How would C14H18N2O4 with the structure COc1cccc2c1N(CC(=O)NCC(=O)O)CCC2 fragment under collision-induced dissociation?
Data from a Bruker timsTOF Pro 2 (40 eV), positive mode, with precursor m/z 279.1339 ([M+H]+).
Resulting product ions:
103.054 (3)[C8H7+] 130.066 (2)[C9H8N+] 131.049 (9)[C9H7O+] 132.045 (2)[C8H6NO+] 133.052 (5)[C8H7NO+] 144.081 (7)[C10H10N+] 145.088 (6) 146.061 (3)[C9H8NO+]
147.067 (2) 148.076 (98)[C9H10NO+] 160.076 (39)[C10H10NO+] 161.084 (81)[C10H11NO+] 163.100 (45)[C10H13NO+] 176.107 (100)[C11H14NO+]
Ion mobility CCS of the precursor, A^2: 162.5
